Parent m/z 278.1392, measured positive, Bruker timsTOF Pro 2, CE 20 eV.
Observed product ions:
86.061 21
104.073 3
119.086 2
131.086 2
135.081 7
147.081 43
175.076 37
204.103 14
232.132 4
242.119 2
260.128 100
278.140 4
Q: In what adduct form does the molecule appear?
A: [M+H]+
Q: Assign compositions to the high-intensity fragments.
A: 260.128 C15H18NO3+; 232.132 C14H18NO2+; 204.103 C12H14NO2+; 175.076 C11H11O2+; 147.081 C10H11O+; 135.081 C9H11O+; 86.061 C4H8NO+
Q: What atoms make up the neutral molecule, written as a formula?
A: C15H19NO4
Q: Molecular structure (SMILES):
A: Cc1cc2c(cc1C)OC(C(=O)NCC(C)C(=O)O)C2
